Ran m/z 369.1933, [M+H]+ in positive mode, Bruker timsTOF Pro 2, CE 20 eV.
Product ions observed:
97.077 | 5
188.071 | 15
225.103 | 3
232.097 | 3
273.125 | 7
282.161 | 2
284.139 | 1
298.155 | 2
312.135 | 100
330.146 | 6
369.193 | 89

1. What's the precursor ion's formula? C20H25N4O3+
2. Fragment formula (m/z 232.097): C13H14NO3+
3. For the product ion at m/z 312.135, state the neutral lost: C3H7N
4. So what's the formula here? C20H24N4O3
5. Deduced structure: n1cc(C2CN(C(=O)c3ccc(C(=O)NC4CC4)cc3)CCO2)cn1CC
6. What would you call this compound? N-cyclopropyl-4-[2-(1-ethyl-1H-pyrazol-4-yl)morpholine-4-carbonyl]benzamide
